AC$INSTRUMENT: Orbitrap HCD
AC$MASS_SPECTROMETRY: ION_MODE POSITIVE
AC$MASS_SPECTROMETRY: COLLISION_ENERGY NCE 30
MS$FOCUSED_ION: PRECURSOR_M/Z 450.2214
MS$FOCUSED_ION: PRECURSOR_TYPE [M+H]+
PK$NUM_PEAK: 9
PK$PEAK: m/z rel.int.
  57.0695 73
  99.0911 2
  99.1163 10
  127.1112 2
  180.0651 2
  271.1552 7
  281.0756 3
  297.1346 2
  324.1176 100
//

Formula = C23H32FN3O3S
Fragments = 324.1176 C15H19FN3O2S+, 99.1163 C7H15+, 57.0695 C4H9+
Diagnostic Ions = 57.0695 = butyl cation
Rdbe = 9
Smiles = CCCC(CCC)C(=O)N1CCCN(C2=NS(=O)(=O)C(c3ccc(F)cc3)=C2C)CC1
Name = 1-{4-[5-(4-FLUOROPHENYL)-4-METHYL-1,1-DIOXIDO-3-ISOTHIAZOLYL]-1,4-DIAZEPAN-1-YL}-2-PROPYL-1-PENTANONE
